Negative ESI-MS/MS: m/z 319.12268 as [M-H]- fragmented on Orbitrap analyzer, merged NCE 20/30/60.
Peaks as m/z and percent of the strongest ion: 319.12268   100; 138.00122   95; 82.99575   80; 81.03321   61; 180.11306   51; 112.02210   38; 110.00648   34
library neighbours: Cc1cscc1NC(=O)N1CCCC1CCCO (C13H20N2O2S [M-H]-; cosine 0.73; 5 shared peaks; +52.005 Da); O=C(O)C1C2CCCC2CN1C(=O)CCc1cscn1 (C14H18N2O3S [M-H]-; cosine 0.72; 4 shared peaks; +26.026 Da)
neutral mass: 320.1307
candidate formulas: C13H22FN2O4P (-0.5 ppm), C10H20F4N4OS (+1.8 ppm), C15H20N4O2S (-2.3 ppm), C7H22ClFN8OS (-3.2 ppm); 24 CHNOPSFCl formulas within 5 ppm
formula: C15H20N4O2S
smiles: O=C(NCc1cccs1)Nc1cnn(CC2CCCCO2)c1
